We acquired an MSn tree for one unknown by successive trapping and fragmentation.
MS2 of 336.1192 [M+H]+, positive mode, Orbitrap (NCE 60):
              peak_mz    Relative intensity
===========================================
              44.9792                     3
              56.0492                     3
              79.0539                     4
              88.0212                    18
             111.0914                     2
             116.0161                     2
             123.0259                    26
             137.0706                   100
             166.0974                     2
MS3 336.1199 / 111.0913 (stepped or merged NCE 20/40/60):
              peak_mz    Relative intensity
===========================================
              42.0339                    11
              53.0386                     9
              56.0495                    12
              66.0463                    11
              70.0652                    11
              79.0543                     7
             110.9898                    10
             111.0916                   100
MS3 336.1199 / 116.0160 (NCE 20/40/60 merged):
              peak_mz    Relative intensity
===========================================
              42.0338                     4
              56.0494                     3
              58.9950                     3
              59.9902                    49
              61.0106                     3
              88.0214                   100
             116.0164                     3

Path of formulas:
C16H22N3OS2+, minus C10H11NOS2 gives C6H11N2+
C16H22N3OS2+, minus C12H16N2S gives C4H6NOS+
{"formula": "C16H21N3OS2", "smiles": "Cc1nn(C)c(C)c1C(=O)N1CCSC(c2cccs2)CC1"}
